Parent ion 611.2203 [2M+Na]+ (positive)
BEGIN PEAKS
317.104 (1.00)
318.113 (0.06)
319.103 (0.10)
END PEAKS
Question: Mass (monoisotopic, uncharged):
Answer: 294.1150
Question: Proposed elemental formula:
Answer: C13H18N4O2S
Question: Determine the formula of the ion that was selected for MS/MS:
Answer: C26H36N8NaO4S2+
Question: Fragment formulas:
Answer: 317.104 C13H18N4NaO2S+
Question: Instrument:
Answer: Bruker timsTOF Pro 2
Question: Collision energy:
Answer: 40 eV
Question: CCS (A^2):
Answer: 251.5
